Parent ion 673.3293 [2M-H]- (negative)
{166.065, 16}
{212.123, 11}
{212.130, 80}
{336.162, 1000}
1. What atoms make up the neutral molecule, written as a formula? C18H24FNO4
2. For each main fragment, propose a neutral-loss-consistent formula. 212.130 C11H18NO3-
3. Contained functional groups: carboxylic acid; amide; benzene ring; aryl fluoride
4. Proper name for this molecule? 3-(8-fluoro-2,3,4,5-tetrahydro-1,4-benzoxazepine-4-carbonyl)-3,5-dimethylhexanoic acid
5. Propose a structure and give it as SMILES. CC(C)CC(C)(CC(=O)O)C(=O)N1CCOc2cc(F)ccc2C1
6. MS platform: Bruker timsTOF Pro 2
7. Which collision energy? 20 eV
8. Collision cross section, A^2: 255.0
